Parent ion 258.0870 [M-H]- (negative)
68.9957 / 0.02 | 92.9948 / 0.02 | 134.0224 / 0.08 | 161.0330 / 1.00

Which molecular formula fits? C11H12F3N3O
Which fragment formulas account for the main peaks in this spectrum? 161.0330 C6H4F3N2-
2D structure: O=C(NCC1CC1)Nc1cc(C(F)(F)F)ccn1
MS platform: Bruker timsTOF Pro 2
CE: 20/40/60 eV combined
CCS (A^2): 156.2
